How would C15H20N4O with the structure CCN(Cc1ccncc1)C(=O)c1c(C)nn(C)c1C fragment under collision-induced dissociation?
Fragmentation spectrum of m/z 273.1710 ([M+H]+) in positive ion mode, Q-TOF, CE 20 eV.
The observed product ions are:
```
pic 273.1716 / 999 = C15H21N4O+
pic 135.0922 / 727 = C8H11N2+
pic 111.0921 / 242 = C6H11N2+
pic 137.0715 / 201 = C7H9N2O+
```
Collision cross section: 170.6
